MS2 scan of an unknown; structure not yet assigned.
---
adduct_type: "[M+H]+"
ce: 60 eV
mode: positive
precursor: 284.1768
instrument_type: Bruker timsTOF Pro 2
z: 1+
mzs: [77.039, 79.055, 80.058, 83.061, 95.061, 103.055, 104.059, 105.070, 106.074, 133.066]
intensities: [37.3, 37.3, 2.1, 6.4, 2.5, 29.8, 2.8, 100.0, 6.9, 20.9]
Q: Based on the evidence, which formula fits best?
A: C17H21N3O
Q: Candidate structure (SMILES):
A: Cc1cc(C)cc(C(=O)N2CCCC2c2ccnn2C)c1
